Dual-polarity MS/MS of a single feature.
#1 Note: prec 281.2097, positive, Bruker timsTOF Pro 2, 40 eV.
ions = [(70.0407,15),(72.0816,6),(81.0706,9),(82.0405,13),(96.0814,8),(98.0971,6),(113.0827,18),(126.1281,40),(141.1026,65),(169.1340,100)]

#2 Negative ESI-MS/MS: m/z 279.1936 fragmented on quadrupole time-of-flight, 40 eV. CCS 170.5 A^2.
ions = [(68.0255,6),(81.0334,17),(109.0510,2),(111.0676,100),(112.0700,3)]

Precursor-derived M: 280.2024 from 281.2097 as [M+H]+, 280.2009 from 279.1936 as [M-H]-.
Formula	C13H24N6O
Fragments	from the [M-H]- precursor, 111.0676 C4H7N4-; 81.0334 C5H5O-; 68.0255 C2H2N3-
Smiles	C1CCCN(CC)C1CNC(=O)N(C)Cc1nnc[nH]1
